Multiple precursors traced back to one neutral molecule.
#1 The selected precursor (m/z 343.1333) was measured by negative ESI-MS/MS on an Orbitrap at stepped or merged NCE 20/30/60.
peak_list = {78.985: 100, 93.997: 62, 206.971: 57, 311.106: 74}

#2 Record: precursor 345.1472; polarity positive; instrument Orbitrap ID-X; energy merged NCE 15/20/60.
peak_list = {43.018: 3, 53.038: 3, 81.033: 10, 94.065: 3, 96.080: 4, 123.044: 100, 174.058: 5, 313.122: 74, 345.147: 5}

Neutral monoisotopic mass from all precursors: 344.1406 from 343.1333 as [M-H]-, 344.1399 from 345.1472 as [M+H]+.
Question: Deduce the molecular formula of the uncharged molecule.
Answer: C15H24N2O5S
Question: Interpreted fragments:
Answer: from the [M-H]- precursor, 311.106 C14H19N2O4S-, 93.997 CH4NO2S-, 78.985 CH3O2S-
Question: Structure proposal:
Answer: C1CN(S(C)(=O)=O)CCC1(CNC(=O)c1cc(C)oc1C)OC
